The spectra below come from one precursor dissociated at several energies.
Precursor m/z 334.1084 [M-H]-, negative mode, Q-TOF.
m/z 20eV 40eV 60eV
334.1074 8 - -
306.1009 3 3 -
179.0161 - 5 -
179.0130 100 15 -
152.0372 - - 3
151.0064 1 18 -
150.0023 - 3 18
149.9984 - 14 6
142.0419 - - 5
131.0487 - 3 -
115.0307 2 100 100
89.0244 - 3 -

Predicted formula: C15H18ClN5O2
Compound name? 2-chloro-N-[(5,5-dimethyloxolan-2-yl)methyl]-4-(1H-1,2,3,4-tetrazol-1-yl)benzamide
Q: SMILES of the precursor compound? CC1(C)CCC(CNC(=O)c2ccc(-n3cnnn3)cc2Cl)O1
